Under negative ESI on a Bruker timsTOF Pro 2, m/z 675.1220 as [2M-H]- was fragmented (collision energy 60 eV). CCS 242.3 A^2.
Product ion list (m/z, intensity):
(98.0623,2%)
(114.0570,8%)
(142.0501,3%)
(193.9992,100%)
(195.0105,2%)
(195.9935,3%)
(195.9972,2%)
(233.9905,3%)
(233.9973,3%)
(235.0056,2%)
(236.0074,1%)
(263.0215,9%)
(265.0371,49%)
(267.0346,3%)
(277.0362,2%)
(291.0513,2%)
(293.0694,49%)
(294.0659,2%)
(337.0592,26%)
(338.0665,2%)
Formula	C13H14ClF3N2O3
Rdbe	6
Groups	carboxylic acid, amide, tertiary amine, benzene ring, trifluoromethyl, aryl chloride
Name	2-[({[4-chloro-3-(trifluoromethyl)phenyl]carbamoyl}methyl)(methyl)amino]propanoic acid
Smiles	CC(C(=O)O)N(C)CC(=O)Nc1ccc(Cl)c(C(F)(F)F)c1
